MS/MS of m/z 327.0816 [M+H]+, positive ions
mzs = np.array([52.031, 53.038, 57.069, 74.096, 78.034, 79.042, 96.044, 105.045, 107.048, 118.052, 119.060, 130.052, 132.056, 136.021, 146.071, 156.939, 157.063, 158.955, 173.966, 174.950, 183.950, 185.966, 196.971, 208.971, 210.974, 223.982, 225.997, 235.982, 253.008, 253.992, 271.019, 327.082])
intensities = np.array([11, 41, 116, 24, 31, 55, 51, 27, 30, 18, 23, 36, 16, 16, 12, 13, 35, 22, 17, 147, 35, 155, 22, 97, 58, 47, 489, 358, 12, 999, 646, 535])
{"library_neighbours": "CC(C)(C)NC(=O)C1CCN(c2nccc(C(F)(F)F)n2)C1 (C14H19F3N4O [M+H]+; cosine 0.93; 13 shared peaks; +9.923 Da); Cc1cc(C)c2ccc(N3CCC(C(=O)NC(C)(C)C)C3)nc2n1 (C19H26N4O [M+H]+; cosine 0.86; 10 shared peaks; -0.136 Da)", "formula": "C13H19BrN4O", "precursor_ion": "C13H20BrN4O+", "rdbe": "6", "groups": "amide, pyrrolidine, pyrimidine, aryl bromide", "smiles": "CC(C)(C)NC(=O)C1CCN(c2ncc(Br)cn2)C1", "instrument": "Orbitrap ID-X, MSn scans merged into one pseudo-MS2", "collision_energy": "merged NCE 20/30/40/60"}
